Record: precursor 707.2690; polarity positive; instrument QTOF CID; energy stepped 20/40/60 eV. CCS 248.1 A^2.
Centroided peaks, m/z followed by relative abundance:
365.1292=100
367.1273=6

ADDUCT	[2M+Na]+
FORMULA	C19H22N2O2S
PRECURSOR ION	C38H44N4NaO4S2+
